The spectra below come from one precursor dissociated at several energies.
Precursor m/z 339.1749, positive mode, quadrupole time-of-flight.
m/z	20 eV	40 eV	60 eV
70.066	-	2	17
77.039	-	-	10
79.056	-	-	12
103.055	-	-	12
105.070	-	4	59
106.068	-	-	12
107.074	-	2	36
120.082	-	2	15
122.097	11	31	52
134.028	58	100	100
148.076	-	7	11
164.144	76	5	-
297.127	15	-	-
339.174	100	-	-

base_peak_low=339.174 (C17H27N2O3S+); base_peak_high=134.028 (C4H8NO2S+)
adduct: [M+H]+
fragments: 297.127 C14H21N2O3S+; 164.144 C11H18N+; 148.076 C9H10NO+; 134.028 C4H8NO2S+; 122.097 C8H12N+; 120.082 C8H10N+; 106.068 C4H12NS+; 105.070 C8H9+
formula: C17H26N2O3S
name: N-(2,5-dimethylphenyl)-3-(1,1-dioxo-1lambda6,2-thiazolidin-2-yl)-N-(propan-2-yl)propanamide
smiles: Cc1ccc(C)c(N(C(=O)CCN2CCCS2(=O)=O)C(C)C)c1
